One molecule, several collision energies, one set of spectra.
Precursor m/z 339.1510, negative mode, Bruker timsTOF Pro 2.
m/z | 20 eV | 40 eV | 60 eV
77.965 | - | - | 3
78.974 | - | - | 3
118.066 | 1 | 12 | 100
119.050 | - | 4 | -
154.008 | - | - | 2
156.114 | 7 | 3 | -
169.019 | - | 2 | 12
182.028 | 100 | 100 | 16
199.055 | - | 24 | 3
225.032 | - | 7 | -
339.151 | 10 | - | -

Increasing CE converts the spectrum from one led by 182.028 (C8H8NO2S-) to one led by 118.066 (C8H8N-).
1. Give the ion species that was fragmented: [M-H]-
2. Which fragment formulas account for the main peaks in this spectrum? 199.055 C8H11N2O2S-; 182.028 C8H8NO2S-; 118.066 C8H8N-
3. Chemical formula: C15H24N4O3S
4. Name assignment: 3-(1-methylpiperidin-3-yl)-1-[2-(4-sulfamoylphenyl)ethyl]urea
5. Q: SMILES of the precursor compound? CN1CCCC(NC(=O)NCCc2ccc(S(N)(=O)=O)cc2)C1
